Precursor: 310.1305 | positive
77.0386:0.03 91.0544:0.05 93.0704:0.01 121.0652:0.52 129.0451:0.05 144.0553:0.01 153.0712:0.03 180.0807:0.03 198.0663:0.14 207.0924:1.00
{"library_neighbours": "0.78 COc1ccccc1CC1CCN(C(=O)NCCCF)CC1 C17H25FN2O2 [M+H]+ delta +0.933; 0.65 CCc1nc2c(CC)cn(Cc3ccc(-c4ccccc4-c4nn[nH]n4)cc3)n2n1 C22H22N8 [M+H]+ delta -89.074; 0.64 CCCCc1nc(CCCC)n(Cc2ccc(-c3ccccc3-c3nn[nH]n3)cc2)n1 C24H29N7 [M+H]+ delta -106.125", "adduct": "[M+H]+", "candidate_formulas": "C16H15N5O2 (+2.1 ppm), C14H20N3O3P (-3.2 ppm), C11H16ClN9 (+4.9 ppm), C14H25Cl2NO2 (-9.7 ppm), C9H20N5O5P (+9.8 ppm); 32 CHNOPSFCl formulas within 10 ppm", "formula": "C16H15N5O2", "diagnostic_ions": "91.0544 = benzyl/tropylium, 77.0386 = phenyl", "rdbe": "12", "smiles": "COC(C(=O)Nc1ccc(-c2nnn[nH]2)cc1)c1ccccc1", "instrument": "Bruker timsTOF Pro 2", "collision_energy": "40 eV", "ccs": "183.7"}
